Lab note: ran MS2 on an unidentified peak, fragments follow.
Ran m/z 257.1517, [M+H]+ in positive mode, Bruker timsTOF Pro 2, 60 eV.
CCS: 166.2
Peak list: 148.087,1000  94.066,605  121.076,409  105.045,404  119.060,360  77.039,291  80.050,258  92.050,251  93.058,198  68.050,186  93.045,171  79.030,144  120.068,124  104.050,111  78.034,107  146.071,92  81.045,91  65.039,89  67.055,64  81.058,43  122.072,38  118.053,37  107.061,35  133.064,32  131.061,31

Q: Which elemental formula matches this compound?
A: C13H16N6
Q: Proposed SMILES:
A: Cc1nc(C2CN(c3cc(C4CC4)ncn3)C2)n[nH]1
